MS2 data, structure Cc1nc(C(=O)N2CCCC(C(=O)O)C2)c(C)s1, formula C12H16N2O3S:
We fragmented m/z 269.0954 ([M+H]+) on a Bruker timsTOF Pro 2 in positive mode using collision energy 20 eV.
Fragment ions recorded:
m/e I
84.081 2.4
112.076 4.7
140.017 100.0
158.027 9.8
251.085 14.1
269.096 38.9
CCS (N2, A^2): 156.5
